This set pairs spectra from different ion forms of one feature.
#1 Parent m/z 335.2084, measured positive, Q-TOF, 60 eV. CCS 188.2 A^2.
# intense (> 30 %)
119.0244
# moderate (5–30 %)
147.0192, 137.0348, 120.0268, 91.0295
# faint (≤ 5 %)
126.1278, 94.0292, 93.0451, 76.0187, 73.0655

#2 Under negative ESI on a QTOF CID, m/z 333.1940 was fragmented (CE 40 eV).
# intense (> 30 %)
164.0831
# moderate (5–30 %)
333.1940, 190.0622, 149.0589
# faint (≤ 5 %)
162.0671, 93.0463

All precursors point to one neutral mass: 334.2011 from 335.2084 as [M+H]+, 334.2013 from 333.1940 as [M-H]-.
1. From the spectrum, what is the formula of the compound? C17H26N4O3
2. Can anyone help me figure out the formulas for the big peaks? from the [M-H]- precursor, 190.0622 C9H8N3O2-, 164.0831 C8H10N3O-, 162.0671 C8H8N3O-
3. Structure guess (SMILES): CN(C)C(=O)c1cc(NC(=O)N2CC(C)(C)OC(C)(C)C2)ccn1
